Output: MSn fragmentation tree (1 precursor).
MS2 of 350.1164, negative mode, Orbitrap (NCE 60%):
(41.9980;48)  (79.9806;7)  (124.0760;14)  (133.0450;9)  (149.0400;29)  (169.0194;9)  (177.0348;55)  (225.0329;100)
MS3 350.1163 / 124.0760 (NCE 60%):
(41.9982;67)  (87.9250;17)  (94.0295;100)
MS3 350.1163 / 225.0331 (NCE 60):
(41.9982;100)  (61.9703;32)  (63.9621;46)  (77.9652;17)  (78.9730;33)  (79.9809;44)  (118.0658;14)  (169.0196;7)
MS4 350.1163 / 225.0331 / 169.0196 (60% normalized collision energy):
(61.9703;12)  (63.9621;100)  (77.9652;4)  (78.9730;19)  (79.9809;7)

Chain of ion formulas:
C16H20N3O4S-, minus C9H10N2O3S gives C7H10NO-
C16H20N3O4S-, minus C7H11NO gives C9H9N2O3S-, minus C2H2NO gives C7H7NO2S-
Adduct: [M-H]-
Formula: C16H21N3O4S
Smiles: CCC1=C(C)CN(C(=O)NCCc2ccc(S(N)(=O)=O)cc2)C1=O
